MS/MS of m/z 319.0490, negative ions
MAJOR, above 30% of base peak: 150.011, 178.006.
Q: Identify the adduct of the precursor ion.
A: [M-H]-
Q: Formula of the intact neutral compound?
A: C15H13ClN2O4
Q: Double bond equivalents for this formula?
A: 10
Q: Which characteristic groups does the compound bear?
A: carboxylic acid; amide; benzene ring; pyrrolidine; aryl chloride
Q: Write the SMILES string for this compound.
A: O=C(O)C1CCN(C(=O)c2ncoc2-c2ccccc2Cl)C1
Q: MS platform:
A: Bruker timsTOF Pro 2
Q: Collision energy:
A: 40 eV
Q: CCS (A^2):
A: 180.4
